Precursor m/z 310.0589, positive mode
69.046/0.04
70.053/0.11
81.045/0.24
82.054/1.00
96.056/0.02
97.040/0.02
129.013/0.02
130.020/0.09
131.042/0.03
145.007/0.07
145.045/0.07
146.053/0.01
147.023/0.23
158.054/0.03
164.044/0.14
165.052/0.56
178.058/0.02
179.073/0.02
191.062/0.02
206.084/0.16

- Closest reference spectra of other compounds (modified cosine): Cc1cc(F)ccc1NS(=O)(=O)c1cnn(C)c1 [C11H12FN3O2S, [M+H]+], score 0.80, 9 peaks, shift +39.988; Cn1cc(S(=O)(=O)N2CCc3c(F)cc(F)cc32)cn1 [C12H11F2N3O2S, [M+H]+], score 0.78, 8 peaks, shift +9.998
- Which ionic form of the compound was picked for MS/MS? [M+H]+
- What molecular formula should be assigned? C9H10F3N5O2S
- formula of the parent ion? C9H11F3N5O2S+
- Annotate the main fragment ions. 164.044 C5H5F3N3+, 147.023 C4H7N2O2S+, 145.007 C4H5N2O2S+, 130.020 C4H2F2N3+, 82.054 C4H6N2+
- What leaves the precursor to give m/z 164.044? C4H6N2O2S
- Translate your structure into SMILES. Cn1cc(S(=O)(=O)Nc2cn(C)nc2C(F)(F)F)cn1
- Which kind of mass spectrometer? Bruker timsTOF Pro 2
- Collision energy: 40 eV
- CCS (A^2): 162.2
